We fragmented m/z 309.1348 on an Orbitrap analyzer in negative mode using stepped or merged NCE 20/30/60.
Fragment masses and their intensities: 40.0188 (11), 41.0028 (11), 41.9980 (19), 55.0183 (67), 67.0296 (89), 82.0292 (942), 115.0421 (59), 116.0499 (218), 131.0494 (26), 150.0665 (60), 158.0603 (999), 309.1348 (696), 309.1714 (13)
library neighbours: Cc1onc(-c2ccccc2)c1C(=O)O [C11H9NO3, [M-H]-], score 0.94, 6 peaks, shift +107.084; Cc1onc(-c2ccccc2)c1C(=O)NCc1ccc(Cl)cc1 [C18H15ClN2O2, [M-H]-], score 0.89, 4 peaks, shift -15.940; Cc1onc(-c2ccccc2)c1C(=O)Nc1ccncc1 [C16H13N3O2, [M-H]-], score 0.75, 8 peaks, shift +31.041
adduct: [M-H]-
formula: C17H18N4O2
smiles: Cc1onc(-c2ccccc2)c1C(=O)NCCCn1ccnc1
